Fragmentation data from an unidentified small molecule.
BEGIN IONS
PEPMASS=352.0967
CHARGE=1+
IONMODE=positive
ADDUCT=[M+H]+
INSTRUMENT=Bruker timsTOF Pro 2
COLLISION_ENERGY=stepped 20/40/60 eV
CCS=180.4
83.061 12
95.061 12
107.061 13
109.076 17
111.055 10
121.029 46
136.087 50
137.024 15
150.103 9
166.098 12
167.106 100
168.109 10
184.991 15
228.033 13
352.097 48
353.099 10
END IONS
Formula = C15H17N3O5S
Smiles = Cn1cc(C2CN(S(=O)(=O)c3ccc4c(c3)OCO4)CCO2)cn1
Name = 4-(1,3-dioxaindane-5-sulfonyl)-2-(1-methyl-1H-pyrazol-4-yl)morpholine
